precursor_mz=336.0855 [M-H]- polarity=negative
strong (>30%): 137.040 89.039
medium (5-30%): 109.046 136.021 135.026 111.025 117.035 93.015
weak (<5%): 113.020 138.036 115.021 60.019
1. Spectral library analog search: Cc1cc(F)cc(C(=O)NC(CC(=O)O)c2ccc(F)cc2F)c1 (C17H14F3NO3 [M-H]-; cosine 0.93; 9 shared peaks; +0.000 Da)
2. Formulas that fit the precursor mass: C17H14F3NO3 (+0.6 ppm), C12H20FN3O3S2 (-0.7 ppm), C13H13F2N7S (+1.9 ppm), C14H21ClFNO3S (+3.9 ppm), C14H15N3O7 (+5.3 ppm); 82 CHNOPSFCl formulas within 10 ppm
3. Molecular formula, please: C17H14F3NO3
4. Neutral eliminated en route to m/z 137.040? C9H7F2NO2
5. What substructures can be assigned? carboxylic acid, amide, benzene ring, aryl fluoride
6. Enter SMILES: OC(=O)CC(NC(=O)c1cccc(F)c1C)c1ccc(F)cc1F
7. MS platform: Bruker timsTOF Pro 2
8. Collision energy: 60 eV
9. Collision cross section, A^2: 177.4
